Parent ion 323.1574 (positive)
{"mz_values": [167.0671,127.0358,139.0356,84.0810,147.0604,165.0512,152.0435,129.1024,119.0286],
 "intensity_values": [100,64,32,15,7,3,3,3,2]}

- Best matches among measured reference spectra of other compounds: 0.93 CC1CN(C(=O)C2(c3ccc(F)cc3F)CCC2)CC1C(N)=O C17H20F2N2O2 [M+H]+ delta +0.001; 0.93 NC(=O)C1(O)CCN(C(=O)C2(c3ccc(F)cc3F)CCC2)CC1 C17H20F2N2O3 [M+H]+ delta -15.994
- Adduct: [M+H]+
- Which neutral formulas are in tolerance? C10H20F2N8S (+0.5 ppm), C17H20F2N2O2 (+2.6 ppm), C13H27N2O3PS (+6.6 ppm); 38 CHNOPSFCl formulas within 10 ppm
- Molecular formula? C17H20F2N2O2
- SMILES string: O=C1NCCCCC1NC(=O)C1(c2ccc(F)cc2F)CCC1
- Which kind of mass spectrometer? Bruker timsTOF Pro 2
- CE: 40 eV
- Collision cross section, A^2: 171.8
